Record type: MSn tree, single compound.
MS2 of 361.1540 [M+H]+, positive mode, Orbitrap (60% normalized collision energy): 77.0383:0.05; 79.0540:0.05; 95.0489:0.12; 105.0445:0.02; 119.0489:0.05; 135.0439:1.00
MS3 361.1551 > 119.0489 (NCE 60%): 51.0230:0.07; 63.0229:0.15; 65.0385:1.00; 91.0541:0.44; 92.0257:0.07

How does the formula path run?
C22H21N2O3+ -(C14H14N2O2)-> C8H7O+
Q: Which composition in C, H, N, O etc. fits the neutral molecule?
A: C22H20N2O3
Q: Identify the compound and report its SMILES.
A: COc1ccccc1C(=O)Nc1cccc(NC(=O)c2cccc(C)c2)c1
